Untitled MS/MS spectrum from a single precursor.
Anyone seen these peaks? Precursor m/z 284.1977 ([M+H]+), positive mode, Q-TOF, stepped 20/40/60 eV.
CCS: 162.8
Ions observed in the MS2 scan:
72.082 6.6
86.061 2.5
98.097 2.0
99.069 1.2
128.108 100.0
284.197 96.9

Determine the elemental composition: C14H25N3O3. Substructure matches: amide; tertiary amine; piperazine. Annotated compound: 1-(4-acetylpiperazin-1-yl)-2-(6-methyl-1,4-oxazepan-4-yl)ethan-1-one. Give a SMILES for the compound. O1CCN(CC(=O)N2CCN(C(C)=O)CC2)CC(C)C1.
